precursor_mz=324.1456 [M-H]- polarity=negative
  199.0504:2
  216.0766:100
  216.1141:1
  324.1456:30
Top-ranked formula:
C17H19N5O2
Best-matching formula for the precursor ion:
C17H18N5O2-
Structure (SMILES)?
Cc1n[nH]c(C)c1CNC(=O)CCc1nc(=O)c2ccccc2[nH]1
MS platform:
Orbitrap ID-X
Collision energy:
NCE 20%
